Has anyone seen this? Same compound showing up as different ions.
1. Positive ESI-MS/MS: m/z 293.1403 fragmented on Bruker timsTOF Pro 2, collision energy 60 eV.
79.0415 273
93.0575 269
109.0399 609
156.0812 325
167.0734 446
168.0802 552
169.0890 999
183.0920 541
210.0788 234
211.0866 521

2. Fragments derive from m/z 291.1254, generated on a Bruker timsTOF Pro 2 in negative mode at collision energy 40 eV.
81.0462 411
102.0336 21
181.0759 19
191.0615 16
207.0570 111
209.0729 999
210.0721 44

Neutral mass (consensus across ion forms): 292.1330 from 293.1403 as [M+H]+, 292.1327 from 291.1254 as [M-H]-
Which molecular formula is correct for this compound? C17H16N4O
Assigned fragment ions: from the [M+H]+ precursor, 211.0866 C13H11N2O+; 183.0920 C12H11N2+; 169.0890 C12H11N+; 168.0802 C12H10N+; 109.0399 C5H5N2O+
Structure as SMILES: Cn1nccc1C(=O)Nc1ccc(Cc2ccncc2)cc1
Structure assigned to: 1-methyl-N-{4-[(pyridin-4-yl)methyl]phenyl}-1H-pyrazole-5-carboxamide
